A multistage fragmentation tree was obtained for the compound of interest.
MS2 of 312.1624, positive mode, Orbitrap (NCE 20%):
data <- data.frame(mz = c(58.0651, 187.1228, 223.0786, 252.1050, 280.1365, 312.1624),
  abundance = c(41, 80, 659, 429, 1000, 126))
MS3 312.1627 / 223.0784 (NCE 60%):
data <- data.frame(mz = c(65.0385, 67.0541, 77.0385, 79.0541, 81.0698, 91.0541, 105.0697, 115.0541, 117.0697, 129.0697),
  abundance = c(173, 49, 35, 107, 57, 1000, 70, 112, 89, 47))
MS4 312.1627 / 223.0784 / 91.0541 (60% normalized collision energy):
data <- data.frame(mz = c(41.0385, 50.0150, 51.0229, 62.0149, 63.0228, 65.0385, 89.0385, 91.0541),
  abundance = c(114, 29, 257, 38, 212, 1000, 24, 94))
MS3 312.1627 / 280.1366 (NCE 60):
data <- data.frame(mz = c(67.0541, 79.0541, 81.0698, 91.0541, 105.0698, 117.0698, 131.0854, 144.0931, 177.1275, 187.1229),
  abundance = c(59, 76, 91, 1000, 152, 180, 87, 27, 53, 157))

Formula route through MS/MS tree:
C16H26NO3S+, minus C4H11NO gives C12H15O2S+, minus C5H8O2S gives C7H7+
C16H26NO3S+, minus CH4O gives C15H22NO2S+
Precursor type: [M+H]+. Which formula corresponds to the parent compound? C16H25NO3S. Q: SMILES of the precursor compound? C(CCOC)NS(=O)(=O)c1ccc(C2CCCCC2)cc1.
